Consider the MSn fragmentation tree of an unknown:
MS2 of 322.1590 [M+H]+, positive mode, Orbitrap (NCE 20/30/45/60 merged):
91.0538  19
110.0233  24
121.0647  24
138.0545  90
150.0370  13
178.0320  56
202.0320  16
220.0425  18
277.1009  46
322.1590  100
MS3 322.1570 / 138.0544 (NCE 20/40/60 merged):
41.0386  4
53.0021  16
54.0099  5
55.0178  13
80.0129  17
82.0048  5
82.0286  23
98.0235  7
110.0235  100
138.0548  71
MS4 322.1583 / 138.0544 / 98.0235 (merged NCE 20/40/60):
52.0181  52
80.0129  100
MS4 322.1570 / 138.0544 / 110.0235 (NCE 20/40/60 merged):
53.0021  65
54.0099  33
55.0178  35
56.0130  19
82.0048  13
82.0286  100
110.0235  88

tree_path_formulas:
C16H24N3O2S+, minus C9H16N2S gives C7H8NO2+, minus C3H4 gives C4H4NO2+
C16H24N3O2S+, minus C9H16N2S gives C7H8NO2+, minus C2H4 gives C5H4NO2+
FORMULA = C16H23N3O2S
SMILES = Cc1ccc2c(c1)NC(=O)C(CC(=O)NCCCN(C)C)S2
NAME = N-[3-(dimethylamino)propyl]-2-(6-methyl-3-oxo-3,4-dihydro-2H-1,4-benzothiazin-2-yl)acetamide
